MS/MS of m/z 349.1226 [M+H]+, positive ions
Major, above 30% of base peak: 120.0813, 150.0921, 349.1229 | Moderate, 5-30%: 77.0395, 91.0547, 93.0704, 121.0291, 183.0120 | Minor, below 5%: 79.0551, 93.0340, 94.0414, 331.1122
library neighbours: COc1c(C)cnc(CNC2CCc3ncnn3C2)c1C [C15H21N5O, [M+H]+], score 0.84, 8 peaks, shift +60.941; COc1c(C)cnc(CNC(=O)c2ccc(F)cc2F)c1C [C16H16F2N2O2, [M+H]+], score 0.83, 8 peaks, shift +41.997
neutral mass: 348.1144
formula: C17H20N2O4S
precursor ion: C17H21N2O4S+
fragments: 331.1122 C17H19N2O3S+, 183.0120 C8H7O3S+, 150.0921 C9H12NO+, 120.0813 C8H10N+, 91.0547 C7H7+, 77.0395 C6H5+
neutral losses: H2O (water) to 331.1122
groups: amide; sulfone; methoxy; benzene ring; pyridine
smiles: Cc1cnc(CNC(=O)c2ccc(S(C)(=O)=O)cc2)c(C)c1OC
name: 4-methanesulfonyl-N-[(4-methoxy-3,5-dimethylpyridin-2-yl)methyl]benzamide
instrument: Bruker timsTOF Pro 2
collision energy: stepped 20/40/60 eV
ccs: 190.6
